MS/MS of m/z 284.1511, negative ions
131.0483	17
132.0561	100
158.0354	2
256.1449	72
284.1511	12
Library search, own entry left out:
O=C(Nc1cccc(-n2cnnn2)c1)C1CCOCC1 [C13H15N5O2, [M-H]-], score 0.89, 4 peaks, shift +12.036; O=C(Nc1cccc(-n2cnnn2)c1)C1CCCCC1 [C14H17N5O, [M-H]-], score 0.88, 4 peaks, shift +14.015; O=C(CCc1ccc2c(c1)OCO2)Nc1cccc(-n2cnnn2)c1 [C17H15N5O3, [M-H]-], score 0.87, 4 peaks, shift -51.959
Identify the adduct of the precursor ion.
[M-H]-
Deduce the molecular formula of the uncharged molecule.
C15H19N5O
Give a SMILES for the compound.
c1cc(NC(=O)CC2CCCCC2)cc(-n2cnnn2)c1
Which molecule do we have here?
2-CYCLOHEXYL-N-[3-(1H-1,2,3,4-TETRAAZOL-1-YL)PHENYL]ACETAMIDE
MS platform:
Orbitrap ID-X
CE:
NCE 30
